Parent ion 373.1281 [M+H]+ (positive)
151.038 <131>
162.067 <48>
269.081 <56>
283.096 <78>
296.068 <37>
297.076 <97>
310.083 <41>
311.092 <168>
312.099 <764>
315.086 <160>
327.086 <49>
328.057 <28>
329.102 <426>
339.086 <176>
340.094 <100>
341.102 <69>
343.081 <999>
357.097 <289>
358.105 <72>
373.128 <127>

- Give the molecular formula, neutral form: C20H20O7
- Ion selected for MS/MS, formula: C20H21O7+
- Which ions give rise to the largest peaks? 343.081 C18H15O7+; 329.102 C18H17O6+; 312.099 C18H16O5+
- Classification: Flavonoids / O-methylated flavonoids
- Biosynthetic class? Shikimates and Phenylpropanoids / Flavonoids / Flavones
- Identify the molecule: Sinensetin
- Structure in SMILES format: COc1ccc(-c2cc(=O)c3c(OC)c(OC)c(OC)cc3o2)cc1OC
- Detected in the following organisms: Citrus reticulata, Citrus deliciosa, Orthosiphon grandiflorus, Orthosiphon aristatus, among others
- MS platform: Orbitrap ID-X
- Collision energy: NCE 45
